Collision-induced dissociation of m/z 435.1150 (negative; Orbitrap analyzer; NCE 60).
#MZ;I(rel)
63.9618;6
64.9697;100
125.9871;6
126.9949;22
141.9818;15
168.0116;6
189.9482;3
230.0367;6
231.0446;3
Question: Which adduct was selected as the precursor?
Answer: [M-H]-
Question: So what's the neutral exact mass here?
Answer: 436.1224
Question: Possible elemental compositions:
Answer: C21H25ClN2O4S (-0.2 ppm), C14H24F4N4O3S2 (-0.7 ppm), C23H26Cl2O4 (+3.4 ppm), C12H24ClF2N6O5P (+4.7 ppm); 133 CHNOPSFCl formulas within 5 ppm
Question: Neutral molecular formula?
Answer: C21H25ClN2O4S
Question: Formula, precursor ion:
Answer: C21H24ClN2O4S-
Question: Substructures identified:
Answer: amide, sulfonamide, benzene ring, aryl chloride
Question: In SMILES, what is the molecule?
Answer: O=C(COc1ccc(S(=O)(=O)NCc2ccccc2)cc1Cl)N1CCCCCC1
Question: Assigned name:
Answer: 4-[2-(1-azepanyl)-2-oxoethoxy]-N-benzyl-3-chlorobenzenesulfonamide
